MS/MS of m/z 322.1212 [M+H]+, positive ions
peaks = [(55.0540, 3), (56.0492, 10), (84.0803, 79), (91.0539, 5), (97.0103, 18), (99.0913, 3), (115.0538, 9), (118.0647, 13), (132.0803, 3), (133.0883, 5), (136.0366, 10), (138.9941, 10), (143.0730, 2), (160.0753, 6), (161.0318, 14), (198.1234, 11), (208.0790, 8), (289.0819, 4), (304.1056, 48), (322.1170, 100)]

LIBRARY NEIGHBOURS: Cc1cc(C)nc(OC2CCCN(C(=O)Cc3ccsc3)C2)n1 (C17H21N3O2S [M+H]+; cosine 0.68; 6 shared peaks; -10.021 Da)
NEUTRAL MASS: 321.1147
FORMULA: C15H19N3O3S
GROUPS: amide; piperidine; thiophene
SMILES: Cc1noc(COC2CCCN(C(=O)Cc3ccsc3)C2)n1
NAME: 1-{3-[(3-methyl-1,2,4-oxadiazol-5-yl)methoxy]piperidino}-2-(3-thienyl)-1-ethanone
INSTRUMENT: Orbitrap ID-X
COLLISION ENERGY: merged NCE 20/45/60
